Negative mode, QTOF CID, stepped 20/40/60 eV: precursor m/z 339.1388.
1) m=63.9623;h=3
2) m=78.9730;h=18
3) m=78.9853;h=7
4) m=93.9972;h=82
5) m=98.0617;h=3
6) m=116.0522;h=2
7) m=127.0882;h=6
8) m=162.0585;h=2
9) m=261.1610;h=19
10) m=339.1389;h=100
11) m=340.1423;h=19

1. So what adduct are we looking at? [M-H]-
2. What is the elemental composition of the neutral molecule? C16H24N2O4S
3. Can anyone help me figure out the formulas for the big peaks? 261.1610 C15H21N2O2-; 93.9972 CH4NO2S-; 78.9730 HNO2S-
4. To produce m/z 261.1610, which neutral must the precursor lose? CH2O2S
5. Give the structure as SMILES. COCc1ccccc1CNC(=O)C1CCN(S(C)(=O)=O)CC1
